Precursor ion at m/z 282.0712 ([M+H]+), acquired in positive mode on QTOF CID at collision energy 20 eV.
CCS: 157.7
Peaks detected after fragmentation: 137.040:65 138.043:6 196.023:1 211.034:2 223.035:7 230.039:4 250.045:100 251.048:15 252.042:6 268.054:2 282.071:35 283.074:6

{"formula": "C12H12FN3O2S", "smiles": "COCc1nsc(NC(=O)c2cc(C)ccc2F)n1"}
